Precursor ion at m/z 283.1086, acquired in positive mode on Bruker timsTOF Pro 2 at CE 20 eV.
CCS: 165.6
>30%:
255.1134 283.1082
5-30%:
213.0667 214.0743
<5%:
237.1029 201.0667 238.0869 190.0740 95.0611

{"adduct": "[M+H-NH3]+", "candidate_formulas": "C9H23ClN5O2P (+0.3 ppm), C10H23Cl2N5O (-0.3 ppm), C16H17N3O3 (+2.9 ppm), C12H23ClFNO4 (-7.0 ppm), C11H23F2N3S2 (-7.6 ppm); 31 CHNOPSFCl formulas within 10 ppm", "formula": "C16H17N3O3", "fragments": "255.1134 C15H15N2O2+; 214.0743 C12H10N2O2+; 213.0667 C12H9N2O2+", "neutral_losses": "CO (carbon monoxide) to 255.1134", "smiles": "Cc1cccc(NC(=O)c2coc(CC3CC3)n2)c1C(N)=O"}
